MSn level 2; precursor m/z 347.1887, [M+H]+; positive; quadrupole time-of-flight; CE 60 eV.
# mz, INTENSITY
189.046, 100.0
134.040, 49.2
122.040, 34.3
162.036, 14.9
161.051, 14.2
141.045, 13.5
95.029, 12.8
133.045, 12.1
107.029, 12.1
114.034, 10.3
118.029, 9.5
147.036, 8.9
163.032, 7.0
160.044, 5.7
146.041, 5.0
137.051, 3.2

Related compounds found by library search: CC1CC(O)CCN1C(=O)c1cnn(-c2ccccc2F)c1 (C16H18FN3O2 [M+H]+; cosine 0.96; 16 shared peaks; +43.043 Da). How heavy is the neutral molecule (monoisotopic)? 346.1805. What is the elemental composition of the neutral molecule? C18H23FN4O2. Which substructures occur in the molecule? amide; alcohol; tertiary amine; benzene ring; piperazine; pyrazole; aryl fluoride. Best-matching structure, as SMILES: CCC(O)CN1CCN(C(=O)c2cnn(-c3ccccc3F)c2)CC1.
